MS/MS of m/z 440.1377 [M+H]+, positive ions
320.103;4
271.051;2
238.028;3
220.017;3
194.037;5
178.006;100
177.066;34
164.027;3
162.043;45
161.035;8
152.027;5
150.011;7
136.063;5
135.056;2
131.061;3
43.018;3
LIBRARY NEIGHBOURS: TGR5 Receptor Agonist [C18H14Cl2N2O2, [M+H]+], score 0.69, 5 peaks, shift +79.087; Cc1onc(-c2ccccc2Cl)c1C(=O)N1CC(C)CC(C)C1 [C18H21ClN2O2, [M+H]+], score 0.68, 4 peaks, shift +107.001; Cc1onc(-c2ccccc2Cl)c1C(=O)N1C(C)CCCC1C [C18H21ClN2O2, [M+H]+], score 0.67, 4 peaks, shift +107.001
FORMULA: C23H22ClN3O4
FRAGMENTS: 178.006 C9H5ClNO+; 177.066 C9H9N2O2+; 161.035 C8H5N2O2+
SMILES: Cc1onc(-c2ccccc2Cl)c1C(=O)Nc1ccc2c(c1)OCC(C)(C)C(=O)N2C
INSTRUMENT: Orbitrap ID-X
COLLISION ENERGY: NCE 60
